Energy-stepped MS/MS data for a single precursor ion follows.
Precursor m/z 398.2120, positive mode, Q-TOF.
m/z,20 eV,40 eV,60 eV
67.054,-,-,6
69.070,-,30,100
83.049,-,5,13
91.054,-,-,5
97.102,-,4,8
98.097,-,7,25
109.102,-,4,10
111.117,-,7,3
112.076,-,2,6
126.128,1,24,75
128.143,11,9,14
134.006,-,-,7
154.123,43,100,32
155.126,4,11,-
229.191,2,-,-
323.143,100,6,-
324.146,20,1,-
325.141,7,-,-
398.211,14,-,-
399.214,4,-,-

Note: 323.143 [C16H23N2O3S+] is the top peak at low CE, replaced by 69.070 [C5H9+] once the energy is high.
adduct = [M+H]+
formula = C19H31N3O4S
smiles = O=C(NCc1ccccc1S(=O)(=O)N(C)CCO)N1CC(CC)CCC1C
